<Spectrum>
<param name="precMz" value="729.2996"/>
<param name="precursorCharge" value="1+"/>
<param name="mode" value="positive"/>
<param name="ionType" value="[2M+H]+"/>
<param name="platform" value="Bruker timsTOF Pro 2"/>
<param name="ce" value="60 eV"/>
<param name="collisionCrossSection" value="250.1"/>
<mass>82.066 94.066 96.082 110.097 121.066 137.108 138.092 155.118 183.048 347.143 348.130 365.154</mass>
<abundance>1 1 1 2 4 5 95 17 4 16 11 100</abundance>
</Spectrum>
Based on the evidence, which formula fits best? C18H24N2O4S. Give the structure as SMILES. CCS(=O)(=O)c1cccc(CC(=O)NC2CCC(=O)NC23CCC3)c1.
